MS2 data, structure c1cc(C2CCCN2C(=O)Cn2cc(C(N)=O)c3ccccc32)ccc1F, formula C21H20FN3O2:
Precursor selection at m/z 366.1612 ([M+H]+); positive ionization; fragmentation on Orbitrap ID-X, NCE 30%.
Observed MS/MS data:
large (> 30 %): m/z 130.0652
medium (5–30 %): m/z 132.0808, 149.0762, 187.0867, 323.1559, 349.1347
small (≤ 5 %): m/z 173.0712, 201.0661
